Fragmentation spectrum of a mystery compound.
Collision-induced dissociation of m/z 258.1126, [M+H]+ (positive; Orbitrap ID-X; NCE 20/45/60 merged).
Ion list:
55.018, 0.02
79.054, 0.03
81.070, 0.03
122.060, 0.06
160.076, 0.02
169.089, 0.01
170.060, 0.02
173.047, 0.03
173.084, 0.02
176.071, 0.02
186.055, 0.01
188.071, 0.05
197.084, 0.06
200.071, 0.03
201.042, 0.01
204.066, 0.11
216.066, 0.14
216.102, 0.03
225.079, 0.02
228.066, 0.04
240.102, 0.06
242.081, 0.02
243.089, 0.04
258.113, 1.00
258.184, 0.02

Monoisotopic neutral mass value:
257.1052
Calculated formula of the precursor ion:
C15H16NO3+
Main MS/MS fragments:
243.089 C14H13NO3+, 240.102 C15H14NO2+, 228.066 C13H10NO3+, 216.102 C13H14NO2+, 216.066 C12H10NO3+, 200.071 C12H10NO2+, 197.084 C13H11NO+, 188.071 C11H10NO2+
What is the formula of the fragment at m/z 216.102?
C13H14NO2+
Which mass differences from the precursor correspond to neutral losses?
CH3 (a methyl radical) to 243.089, H2O (water) to 240.102
What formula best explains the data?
C15H15NO3
Unsaturation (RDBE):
9
Assigned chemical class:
Quinolones and derivatives
What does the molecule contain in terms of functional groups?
methoxy, benzene ring, pyridine
Name:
Haplamine
In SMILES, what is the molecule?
COc1ccc2[nH]c(=O)c3c(c2c1)OC(C)(C)C=C3
Taxonomic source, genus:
Haplophyllum
